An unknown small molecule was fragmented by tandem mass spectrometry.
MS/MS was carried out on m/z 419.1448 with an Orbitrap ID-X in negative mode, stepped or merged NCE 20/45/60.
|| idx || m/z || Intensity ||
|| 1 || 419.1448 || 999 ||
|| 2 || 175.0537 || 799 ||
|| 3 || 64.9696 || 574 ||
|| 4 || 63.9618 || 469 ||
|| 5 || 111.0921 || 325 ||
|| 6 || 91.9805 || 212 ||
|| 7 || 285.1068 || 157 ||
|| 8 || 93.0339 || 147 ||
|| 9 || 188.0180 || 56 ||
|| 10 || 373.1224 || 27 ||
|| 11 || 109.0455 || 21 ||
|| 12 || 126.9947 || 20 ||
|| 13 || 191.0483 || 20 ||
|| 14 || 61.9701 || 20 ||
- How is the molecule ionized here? [M-H]-
- So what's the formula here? C21H25FN2O4S
- Identify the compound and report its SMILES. N(CC1CCN(C(=O)COc2ccccc2)CC1)S(=O)(=O)Cc1cccc(F)c1
